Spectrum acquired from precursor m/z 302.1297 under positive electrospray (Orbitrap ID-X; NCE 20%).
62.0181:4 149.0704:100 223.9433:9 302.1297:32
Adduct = [M+H]+
Formula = C16H16FN3O2
Fragments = 149.0704 C8H9N2O+
Smiles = c1ccc(F)cc1CC(=O)NC1CCc2n[nH]c(=O)cc2C1
